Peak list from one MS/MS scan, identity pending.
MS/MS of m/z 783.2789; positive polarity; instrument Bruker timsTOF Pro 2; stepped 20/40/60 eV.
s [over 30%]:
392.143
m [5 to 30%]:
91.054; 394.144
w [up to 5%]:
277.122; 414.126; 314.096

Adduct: [2M+H]+
Neutral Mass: 391.1354
Fragments: 392.143 C22H22N3O2S+, 91.054 C7H7+
Diagnostic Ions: 91.054 = benzyl/tropylium
Formula: C22H21N3O2S
Smiles: c12cc(C)c(C)cc1oc(=O)cc2CSc1nnc(C)n1Cc1ccccc1
Name: 4-{[(4-benzyl-5-methyl-4H-1,2,4-triazol-3-yl)sulfanyl]methyl}-6,7-dimethyl-2H-chromen-2-one
